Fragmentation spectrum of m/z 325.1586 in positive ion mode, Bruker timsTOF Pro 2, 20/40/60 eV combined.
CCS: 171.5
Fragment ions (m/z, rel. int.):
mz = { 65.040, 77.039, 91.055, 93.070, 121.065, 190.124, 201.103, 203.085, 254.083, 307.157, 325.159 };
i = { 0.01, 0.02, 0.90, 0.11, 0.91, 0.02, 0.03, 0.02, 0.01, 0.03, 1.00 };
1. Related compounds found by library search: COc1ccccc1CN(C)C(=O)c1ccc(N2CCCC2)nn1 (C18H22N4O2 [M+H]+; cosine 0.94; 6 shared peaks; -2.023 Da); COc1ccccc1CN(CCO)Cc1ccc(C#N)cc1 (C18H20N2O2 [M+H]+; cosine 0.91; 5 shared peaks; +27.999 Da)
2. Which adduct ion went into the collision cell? [M+H]+
3. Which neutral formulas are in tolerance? C16H24N2O3S (+1.7 ppm), C14H26F2N2S2 (+2.4 ppm), C9H18F6N6 (+5.0 ppm), C15H27Cl2FN2 (-6.8 ppm); 39 CHNOPSFCl formulas within 10 ppm
4. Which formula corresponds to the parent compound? C16H24N2O3S
5. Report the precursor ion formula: C16H25N2O3S+
6. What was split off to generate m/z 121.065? C8H16N2O2S
7. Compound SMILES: COc1ccccc1CN1CCC(S(=O)(=O)N2CCCC2)C1
